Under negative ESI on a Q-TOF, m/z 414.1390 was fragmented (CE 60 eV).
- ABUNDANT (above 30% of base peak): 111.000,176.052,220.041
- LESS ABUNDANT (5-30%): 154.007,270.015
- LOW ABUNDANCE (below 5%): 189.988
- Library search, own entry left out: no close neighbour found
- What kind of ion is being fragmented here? [M-H]-
- Computed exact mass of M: 415.1463
- Elemental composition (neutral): C22H23ClFN3O2
- Identify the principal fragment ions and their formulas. 176.052 C10H7FNO-, 154.007 C7H5ClNO-, 111.000 C6H4Cl-
- Fragment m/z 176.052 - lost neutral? C12H15ClN2O
- State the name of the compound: 4-(4-chlorobenzoyl)-N-[(1R,2S)-2-(3-fluorophenyl)cyclopropyl]-1,4-diazepane-1-carboxamide
- Putative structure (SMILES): O=C(NC1CC1c1cccc(F)c1)N1CCCN(C(=O)c2ccc(Cl)cc2)CC1
